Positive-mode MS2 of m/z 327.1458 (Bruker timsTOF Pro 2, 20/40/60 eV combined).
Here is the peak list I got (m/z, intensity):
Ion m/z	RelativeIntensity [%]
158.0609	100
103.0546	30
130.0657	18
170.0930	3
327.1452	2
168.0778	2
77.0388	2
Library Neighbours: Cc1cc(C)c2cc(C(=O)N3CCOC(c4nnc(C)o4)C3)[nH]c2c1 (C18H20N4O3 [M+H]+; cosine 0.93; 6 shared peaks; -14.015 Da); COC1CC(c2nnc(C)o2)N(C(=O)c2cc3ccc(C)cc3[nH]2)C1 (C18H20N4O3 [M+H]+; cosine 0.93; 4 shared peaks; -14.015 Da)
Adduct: [M+H]+
Formula: C17H18N4O3
Fragments: 158.0609 C10H8NO+, 130.0657 C9H8N+
Smiles: Cc1ccc2cc(C(=O)N3CCOC(c4nnc(C)o4)C3)[nH]c2c1
